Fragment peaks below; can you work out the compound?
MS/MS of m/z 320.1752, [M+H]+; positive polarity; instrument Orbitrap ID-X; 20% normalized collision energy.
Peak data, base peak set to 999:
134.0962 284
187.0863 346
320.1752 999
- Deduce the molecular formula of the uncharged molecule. C20H21N3O
- Present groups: lactam; benzene ring; imidazole
- Translate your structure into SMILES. N1(CCc2ccccc2)CC(c2nc3ccccc3n2C)CC1=O
